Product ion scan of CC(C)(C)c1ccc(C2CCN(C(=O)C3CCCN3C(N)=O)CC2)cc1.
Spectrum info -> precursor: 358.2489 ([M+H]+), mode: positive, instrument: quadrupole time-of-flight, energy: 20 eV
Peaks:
113.0715 125 C5H9N2O+
141.0667 88 C6H9N2O2+
218.1911 999 C15H24N+
315.2439 575 C20H31N2O+
341.2233 618 C21H29N2O2+
